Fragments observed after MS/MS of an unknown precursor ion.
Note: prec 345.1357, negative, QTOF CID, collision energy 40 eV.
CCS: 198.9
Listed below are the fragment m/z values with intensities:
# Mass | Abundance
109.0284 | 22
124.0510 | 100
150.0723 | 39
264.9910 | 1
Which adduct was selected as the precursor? [M-H]-. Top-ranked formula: C17H19FN4O3. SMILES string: COc1cc(NC(=O)N2CC(C)OC(c3ccc(F)cc3)C2)ncn1.
